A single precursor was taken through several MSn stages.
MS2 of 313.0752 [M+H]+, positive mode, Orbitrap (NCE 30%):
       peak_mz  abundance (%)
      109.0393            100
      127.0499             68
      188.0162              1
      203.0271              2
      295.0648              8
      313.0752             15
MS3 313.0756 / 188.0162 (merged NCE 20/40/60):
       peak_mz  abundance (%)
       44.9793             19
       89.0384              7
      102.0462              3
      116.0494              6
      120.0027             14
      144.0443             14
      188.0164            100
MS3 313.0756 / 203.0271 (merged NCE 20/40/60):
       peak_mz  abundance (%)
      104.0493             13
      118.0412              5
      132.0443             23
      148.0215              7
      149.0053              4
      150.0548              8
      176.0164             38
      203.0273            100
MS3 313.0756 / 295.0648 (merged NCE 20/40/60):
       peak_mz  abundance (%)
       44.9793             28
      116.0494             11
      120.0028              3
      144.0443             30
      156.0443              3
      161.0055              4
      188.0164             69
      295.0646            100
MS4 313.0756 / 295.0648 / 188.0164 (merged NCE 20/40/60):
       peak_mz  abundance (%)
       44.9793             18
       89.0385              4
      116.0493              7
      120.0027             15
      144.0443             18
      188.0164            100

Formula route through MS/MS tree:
C15H13N4O2S+, minus C5H7N3O gives C10H6NOS+
C15H13N4O2S+, minus C5H6N2O gives C10H7N2OS+
C15H13N4O2S+, minus H2O gives C15H11N4OS+, minus C5H5N3 gives C10H6NOS+
1. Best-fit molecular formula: C15H12N4O2S
2. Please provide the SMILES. c12nc(NC(=O)c3ccn(C)n3)sc1COc1ccccc1-2
